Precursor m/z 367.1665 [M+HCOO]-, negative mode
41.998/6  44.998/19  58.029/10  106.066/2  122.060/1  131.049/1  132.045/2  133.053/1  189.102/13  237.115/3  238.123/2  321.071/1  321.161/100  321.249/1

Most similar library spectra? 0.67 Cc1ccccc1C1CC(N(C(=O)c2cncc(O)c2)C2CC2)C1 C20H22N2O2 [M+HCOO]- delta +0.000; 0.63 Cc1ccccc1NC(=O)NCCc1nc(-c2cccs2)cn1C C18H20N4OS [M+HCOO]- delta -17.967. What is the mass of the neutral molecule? 322.1681. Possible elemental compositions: C11H24FN6O2P (+0.2 ppm), C20H22N2O2 (+0.5 ppm), C15H25F3N2S (-2.4 ppm), C12H26N4O4S (+2.5 ppm), C17H23FN2O3 (-3.0 ppm); 14 CHNOPSFCl formulas within 5 ppm. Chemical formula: C20H22N2O2. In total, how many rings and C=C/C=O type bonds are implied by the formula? 11. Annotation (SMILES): O=C(CCc1ccccc1)Nc1ccc(CC(=O)NC2CC2)cc1. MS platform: Orbitrap ID-X. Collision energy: NCE 15/20/60 merged.
